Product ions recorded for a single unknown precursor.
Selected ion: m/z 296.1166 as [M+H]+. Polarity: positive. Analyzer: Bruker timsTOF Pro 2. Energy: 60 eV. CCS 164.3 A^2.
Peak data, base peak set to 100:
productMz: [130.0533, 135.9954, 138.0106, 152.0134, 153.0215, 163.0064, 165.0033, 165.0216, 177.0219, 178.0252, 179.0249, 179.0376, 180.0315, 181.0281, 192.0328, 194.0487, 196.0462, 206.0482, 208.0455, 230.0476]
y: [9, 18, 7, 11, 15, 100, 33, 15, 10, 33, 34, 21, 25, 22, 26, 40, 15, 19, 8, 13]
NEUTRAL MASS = 295.1088
PRECURSOR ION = C14H19ClN3O2+
FRAGMENTS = 206.0482 C10H9ClN3+; 194.0487 C9H9ClN3+; 192.0328 C9H7ClN3+; 180.0315 C8H7ClN3+; 163.0064 C8H4ClN2+
FORMULA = C14H18ClN3O2
RDBE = 7
GROUPS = alcohol, aniline nitrogen, pyridine, aryl chloride
SMILES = CN(CC(C)(CO)CO)c1ccc2cc(Cl)cnc2n1
